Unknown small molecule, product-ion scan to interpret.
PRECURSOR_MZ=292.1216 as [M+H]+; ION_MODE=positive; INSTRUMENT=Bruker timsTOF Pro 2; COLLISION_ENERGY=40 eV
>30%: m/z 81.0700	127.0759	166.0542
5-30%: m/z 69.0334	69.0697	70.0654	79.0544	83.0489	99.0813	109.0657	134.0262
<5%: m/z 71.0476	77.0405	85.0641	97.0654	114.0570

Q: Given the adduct [M+H]+, what is the neutral mass? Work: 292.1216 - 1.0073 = 291.1143 Da.
formula_candidates=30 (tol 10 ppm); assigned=C12H21NO5S; error=+1.0 ppm; rdbe=3
Annotated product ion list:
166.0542 C5H12NO3S+, loss of C7H10O2
127.0759 C7H11O2+, loss of C5H11NO3S
81.0700 C6H9+, loss of C6H13NO5S
79.0544 C6H7+, loss of C6H15NO5S
69.0697 C5H9+, loss of C7H13NO5S
Fragment-to-structure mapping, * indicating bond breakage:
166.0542 *NC1CS(=O)(=O)CC1OC
127.0759 *C(=O)C1CCOC(C)C1
Assigned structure COC1CS(=O)(=O)CC1NC(=O)C1CCOC(C)C1; molecular formula C12H21NO5S.
